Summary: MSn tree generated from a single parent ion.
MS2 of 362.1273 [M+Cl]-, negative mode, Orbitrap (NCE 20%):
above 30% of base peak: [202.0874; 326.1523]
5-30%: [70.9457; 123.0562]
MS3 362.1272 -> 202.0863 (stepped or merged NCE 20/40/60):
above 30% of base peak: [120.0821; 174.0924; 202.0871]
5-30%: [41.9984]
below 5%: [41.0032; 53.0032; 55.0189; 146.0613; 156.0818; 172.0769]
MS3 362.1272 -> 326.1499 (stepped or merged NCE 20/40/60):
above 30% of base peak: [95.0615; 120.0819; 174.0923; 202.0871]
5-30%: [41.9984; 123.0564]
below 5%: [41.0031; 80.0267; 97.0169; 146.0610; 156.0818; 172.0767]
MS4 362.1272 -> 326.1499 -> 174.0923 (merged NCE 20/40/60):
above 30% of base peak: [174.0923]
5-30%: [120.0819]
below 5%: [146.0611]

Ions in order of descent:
C18H21ClN3O3- -(C6H9ClN2O)-> C12H12NO2-
C18H21ClN3O3- -(ClH)-> C18H20N3O3- -(C7H8N2O2)-> C11H12NO-
1. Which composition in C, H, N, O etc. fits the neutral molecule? C18H21N3O3
2. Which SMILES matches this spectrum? CC(=NNC(=O)CCC(=O)Nc1ccc(C)c(C)c1)c1ccco1
